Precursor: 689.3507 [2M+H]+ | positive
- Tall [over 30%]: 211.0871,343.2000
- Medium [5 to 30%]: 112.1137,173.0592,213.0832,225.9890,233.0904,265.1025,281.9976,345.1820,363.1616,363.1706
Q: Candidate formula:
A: C17H23F3N2O2
Q: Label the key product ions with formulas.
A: 213.0832 C10H11F2N2O+, 112.1137 C7H14N+
Q: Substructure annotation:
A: alcohol, urea, benzene ring, trifluoromethyl
Q: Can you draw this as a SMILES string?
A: CC(NC(=O)NC1CCC(CO)CC1)(c1ccccc1)C(F)(F)F
Q: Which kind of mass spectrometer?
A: Bruker timsTOF Pro 2
Q: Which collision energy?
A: 60 eV
Q: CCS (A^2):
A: 250.2
